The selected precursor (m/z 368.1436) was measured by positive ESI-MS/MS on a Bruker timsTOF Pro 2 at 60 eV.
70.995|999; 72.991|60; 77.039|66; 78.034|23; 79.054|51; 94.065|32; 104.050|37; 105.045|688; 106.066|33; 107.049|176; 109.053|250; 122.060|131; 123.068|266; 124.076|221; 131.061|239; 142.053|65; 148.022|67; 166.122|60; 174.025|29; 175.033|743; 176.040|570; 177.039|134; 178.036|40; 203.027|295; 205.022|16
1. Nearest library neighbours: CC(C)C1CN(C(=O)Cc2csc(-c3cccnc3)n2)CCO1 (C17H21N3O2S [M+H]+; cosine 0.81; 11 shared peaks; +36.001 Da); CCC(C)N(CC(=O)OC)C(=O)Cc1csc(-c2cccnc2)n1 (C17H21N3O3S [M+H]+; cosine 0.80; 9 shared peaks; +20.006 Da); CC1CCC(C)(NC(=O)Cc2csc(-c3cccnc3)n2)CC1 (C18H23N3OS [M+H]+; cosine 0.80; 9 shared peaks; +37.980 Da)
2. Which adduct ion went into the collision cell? [M+H]+
3. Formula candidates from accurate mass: C20H21N3O2S (+2.4 ppm), C12H17N9O5 (+2.9 ppm), C18H23FNO4P (+4.0 ppm); 85 CHNOPSFCl formulas within 10 ppm
4. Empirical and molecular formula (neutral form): C20H21N3O2S
5. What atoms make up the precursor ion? C20H22N3O2S+
6. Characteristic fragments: 77.039 = phenyl
7. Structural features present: amide, benzene ring, pyridine, thiazole
8. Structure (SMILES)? CCCOc1ccc(NC(=O)Cc2csc(-c3cccnc3)n2)c(C)c1
9. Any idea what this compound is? N-(2-methyl-4-propoxyphenyl)-2-[2-(pyridin-3-yl)-1,3-thiazol-4-yl]acetamide
